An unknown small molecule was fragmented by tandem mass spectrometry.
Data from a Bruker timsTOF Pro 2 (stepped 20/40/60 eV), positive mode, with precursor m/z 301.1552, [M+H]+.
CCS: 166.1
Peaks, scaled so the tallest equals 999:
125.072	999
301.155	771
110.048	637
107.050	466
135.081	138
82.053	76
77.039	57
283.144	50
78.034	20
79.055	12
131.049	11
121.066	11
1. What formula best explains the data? C17H20N2O3
2. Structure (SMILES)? CCOc1ccc(CCC(=O)Nc2ncccc2OC)cc1
